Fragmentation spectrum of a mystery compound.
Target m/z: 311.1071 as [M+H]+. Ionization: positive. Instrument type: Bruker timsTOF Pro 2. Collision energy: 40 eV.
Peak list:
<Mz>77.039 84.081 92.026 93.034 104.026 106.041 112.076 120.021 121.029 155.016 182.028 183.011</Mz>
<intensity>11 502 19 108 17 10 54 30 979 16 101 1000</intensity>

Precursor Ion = C14H19N2O4S+
Formula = C14H18N2O4S
Rdbe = 7
Smiles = CS(=O)(=O)c1ccc(C(=O)NC2CCCCNC2=O)cc1
